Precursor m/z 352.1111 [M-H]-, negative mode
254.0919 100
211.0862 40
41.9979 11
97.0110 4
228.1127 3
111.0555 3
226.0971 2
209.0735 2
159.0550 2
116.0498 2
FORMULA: C19H19N3O2S
DIAGNOSTIC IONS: 41.9979 = cyanate
SMILES: c1cscc1CC(=O)NC1CCN(C(=O)c2ccc3cc[nH]c3c2)C1
INSTRUMENT: Orbitrap ID-X
COLLISION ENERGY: NCE 45
